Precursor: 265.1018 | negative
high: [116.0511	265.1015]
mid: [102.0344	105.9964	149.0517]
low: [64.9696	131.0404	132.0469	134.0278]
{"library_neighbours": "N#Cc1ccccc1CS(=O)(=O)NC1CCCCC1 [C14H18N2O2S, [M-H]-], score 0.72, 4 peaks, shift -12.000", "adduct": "[M-H]-", "candidate_formulas": "C13H18N2O2S (+0.7 ppm), C13H15F5 (-1.2 ppm), C12H20ClFO3 (+2.2 ppm), C8H19ClN6S (+3.9 ppm), C5H14F4N6O2 (-8.9 ppm); 22 CHNOPSFCl formulas within 10 ppm", "formula": "C13H18N2O2S", "groups": "nitrile, sulfonamide, benzene ring", "smiles": "CC(C)C(C)NS(=O)(=O)Cc1ccc(C#N)cc1", "instrument": "Bruker timsTOF Pro 2", "collision_energy": "20 eV", "ccs": "161.1"}
